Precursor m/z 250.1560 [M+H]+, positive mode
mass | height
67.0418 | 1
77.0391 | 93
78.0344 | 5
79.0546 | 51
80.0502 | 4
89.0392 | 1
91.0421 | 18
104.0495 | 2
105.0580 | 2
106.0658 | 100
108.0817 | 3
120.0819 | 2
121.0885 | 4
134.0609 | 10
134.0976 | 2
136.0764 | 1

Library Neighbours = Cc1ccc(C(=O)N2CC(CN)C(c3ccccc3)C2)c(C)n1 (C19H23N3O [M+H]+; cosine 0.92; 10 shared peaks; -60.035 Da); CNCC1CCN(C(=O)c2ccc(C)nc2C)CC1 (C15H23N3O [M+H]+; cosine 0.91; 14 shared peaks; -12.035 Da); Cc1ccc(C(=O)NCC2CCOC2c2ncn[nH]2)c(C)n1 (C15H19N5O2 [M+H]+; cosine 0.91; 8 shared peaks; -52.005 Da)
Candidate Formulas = C10H20FN3O3 (-0.6 ppm), C12H24ClNO2 (-3.3 ppm), C13H19N3O2 (+4.0 ppm), C8H20ClN7 (+7.4 ppm); 6 CHNOPSFCl formulas within 10 ppm
Formula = C13H19N3O2
Precursor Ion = C13H20N3O2+
Smiles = Cc1ccc(C(=O)N2CCOC(CN)C2)c(C)n1
Instrument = Bruker timsTOF Pro 2
Collision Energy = 60 eV
